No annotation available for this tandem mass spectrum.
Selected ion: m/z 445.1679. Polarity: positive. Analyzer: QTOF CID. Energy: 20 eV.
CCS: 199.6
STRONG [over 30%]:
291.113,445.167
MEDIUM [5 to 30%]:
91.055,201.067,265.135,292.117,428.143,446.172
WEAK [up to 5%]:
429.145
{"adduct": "[M+H]+", "neutral_losses": "H3N (ammonia) to 428.143", "formula": "C25H21FN4O3", "smiles": "COc1cccc(-c2nn(Cc3ccccc3)cc2C(=O)Nc2ccc(F)c(C(N)=O)c2)c1"}
